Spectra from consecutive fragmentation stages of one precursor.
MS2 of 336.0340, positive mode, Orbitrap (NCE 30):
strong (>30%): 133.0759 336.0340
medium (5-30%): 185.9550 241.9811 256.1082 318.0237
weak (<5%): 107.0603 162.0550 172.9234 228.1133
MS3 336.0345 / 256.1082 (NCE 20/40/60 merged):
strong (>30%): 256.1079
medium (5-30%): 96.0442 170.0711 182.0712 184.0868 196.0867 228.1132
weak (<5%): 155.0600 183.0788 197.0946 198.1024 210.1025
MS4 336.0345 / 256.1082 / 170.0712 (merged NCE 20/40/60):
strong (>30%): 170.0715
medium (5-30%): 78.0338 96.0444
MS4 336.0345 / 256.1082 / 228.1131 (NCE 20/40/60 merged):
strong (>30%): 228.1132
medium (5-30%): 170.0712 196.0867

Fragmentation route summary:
C14H15BrN3O2+, minus BrH gives C14H14N3O2+, minus C4H6O2 gives C10H8N3+
C14H15BrN3O2+, minus BrH gives C14H14N3O2+, minus CO gives C13H14N3O+
1. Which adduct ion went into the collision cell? [M+H]+
2. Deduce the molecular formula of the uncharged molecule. C14H14BrN3O2
3. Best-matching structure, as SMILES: CN(C(=O)c1ccc(Br)o1)C1CN(c2ccccn2)C1
